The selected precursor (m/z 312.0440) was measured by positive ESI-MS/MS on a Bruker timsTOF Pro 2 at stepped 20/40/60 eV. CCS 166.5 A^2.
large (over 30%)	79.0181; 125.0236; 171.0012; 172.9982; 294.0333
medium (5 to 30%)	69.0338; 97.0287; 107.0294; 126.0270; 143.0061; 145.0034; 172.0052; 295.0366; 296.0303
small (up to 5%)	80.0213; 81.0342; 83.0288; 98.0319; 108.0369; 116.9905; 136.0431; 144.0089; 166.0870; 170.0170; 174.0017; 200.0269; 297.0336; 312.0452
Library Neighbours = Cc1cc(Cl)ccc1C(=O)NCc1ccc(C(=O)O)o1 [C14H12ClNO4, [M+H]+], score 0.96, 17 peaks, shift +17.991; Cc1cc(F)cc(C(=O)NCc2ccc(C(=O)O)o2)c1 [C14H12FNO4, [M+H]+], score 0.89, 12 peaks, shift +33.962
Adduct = [M+H]+
Formula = C14H11ClFNO4
Fragments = 294.0333 C14H10ClFNO3+, 171.0012 C8H5ClFO+, 125.0236 C6H5O3+, 97.0287 C5H5O2+, 79.0181 C5H3O+
Smiles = Cc1cc(C(=O)NCc2ccc(C(=O)O)o2)c(Cl)cc1F
